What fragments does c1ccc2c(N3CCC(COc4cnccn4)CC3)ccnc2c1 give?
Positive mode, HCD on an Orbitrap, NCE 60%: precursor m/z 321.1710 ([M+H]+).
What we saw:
69.070 : 8 = C5H9+ / 129.057 : 15 = C9H7N+ / 130.065 : 9 = C9H8N+ / 143.073 : 5 / 155.060 : 9 = C10H7N2+ / 156.068 : 10 = C10H8N2+ / 156.081 : 5 = C11H10N+ / 157.076 : 65 = C10H9N2+ / 169.076 : 34 = C11H9N2+ / 170.084 : 4 = C11H10N2+ / 171.092 : 22 = C11H11N2+ / 183.092 : 17 = C12H11N2+ / 195.092 : 13 = C13H11N2+ / 196.100 : 14 = C13H12N2+ / 197.107 : 16 = C13H13N2+ / 225.139 : 100 = C15H17N2+
